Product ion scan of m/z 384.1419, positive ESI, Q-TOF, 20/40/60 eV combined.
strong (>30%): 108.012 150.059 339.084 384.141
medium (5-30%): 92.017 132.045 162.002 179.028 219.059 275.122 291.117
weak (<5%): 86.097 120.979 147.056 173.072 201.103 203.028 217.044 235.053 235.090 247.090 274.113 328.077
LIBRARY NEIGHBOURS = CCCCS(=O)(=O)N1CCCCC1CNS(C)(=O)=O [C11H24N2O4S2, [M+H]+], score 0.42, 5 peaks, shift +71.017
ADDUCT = [M+H]+
FORMULA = C17H25N3O3S2
SMILES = CCCCn1c(SCCCS(=O)(=O)N(C)C)nc2ccccc2c1=O
NAME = 3-[(3-butyl-4-oxo-3,4-dihydroquinazolin-2-yl)sulfanyl]-N,N-dimethylpropane-1-sulfonamide
